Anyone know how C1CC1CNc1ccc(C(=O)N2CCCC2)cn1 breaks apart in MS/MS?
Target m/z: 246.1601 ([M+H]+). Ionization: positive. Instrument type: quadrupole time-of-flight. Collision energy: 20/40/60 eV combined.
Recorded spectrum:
strong [above 30% of base peak]	121.0402 [C6H5N2O+],192.1141 [C10H14N3O+],246.1609 [C14H20N3O+]
medium [5-30%]	78.0341 [C5H4N+],93.0448 [C5H5N2+],123.0560 [C6H7N2O+],135.0560 [C7H7N2O+],177.1032 [C10H13N2O+],204.1135 [C11H14N3O+]
weak [below 5%]	66.0341 [C4H4N+],98.0603 [C5H8NO+],106.0290 [C6H4NO+],175.0875 [C10H11N2O+]
